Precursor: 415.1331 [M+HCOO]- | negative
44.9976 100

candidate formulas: C20H22N2O3S (-0.6 ppm), C16H25ClF2O5 (-2.6 ppm), C11H22N4O10 (+3.5 ppm); 50 CHNOPSFCl formulas within 5 ppm
formula: C20H22N2O3S
smiles: Cc1ccc(N2C(=O)N(c3cccc(C)c3C)C3CS(=O)(=O)CC32)cc1
instrument: Orbitrap ID-X
collision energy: merged NCE 15/20/60
